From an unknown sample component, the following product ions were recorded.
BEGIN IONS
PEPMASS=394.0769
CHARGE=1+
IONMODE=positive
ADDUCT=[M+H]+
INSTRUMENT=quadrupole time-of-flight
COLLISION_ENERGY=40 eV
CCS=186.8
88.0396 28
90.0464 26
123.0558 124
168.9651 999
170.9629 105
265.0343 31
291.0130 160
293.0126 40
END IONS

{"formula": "C17H20BrN3O3", "name": "3-(1-{1-[(3-bromophenyl)methyl]-3,5-dimethyl-1H-pyrazol-4-yl}-N-methylformamido)propanoic acid", "smiles": "Cc1nn(Cc2cccc(Br)c2)c(C)c1C(=O)N(C)CCC(=O)O"}
